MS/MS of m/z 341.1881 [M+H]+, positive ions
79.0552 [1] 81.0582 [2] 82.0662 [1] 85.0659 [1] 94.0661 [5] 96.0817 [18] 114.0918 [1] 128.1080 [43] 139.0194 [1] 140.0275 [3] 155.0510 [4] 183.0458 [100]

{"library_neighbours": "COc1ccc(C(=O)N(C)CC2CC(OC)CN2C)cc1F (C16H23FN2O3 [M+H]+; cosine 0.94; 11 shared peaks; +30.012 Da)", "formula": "C17H25FN2O4", "fragments": "183.0458 C9H8FO3+; 155.0510 C8H8FO2+; 140.0275 C7H5FO2+; 128.1080 C7H14NO+; 96.0817 C6H10N+", "smiles": "O(C)c1cc(C(=O)N(C)CC2CC(OC)CN2C)c(F)cc1OC", "instrument": "Bruker timsTOF Pro 2", "collision_energy": "40 eV"}
